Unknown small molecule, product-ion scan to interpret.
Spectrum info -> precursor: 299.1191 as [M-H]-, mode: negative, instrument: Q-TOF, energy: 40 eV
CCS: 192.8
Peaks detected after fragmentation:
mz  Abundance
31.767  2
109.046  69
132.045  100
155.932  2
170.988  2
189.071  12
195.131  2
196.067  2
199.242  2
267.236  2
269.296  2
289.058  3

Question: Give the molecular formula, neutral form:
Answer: C17H17FN2O2
Question: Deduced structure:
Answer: CNC(=O)c1cccc(NC(=O)c2cc(F)ccc2C)c1C
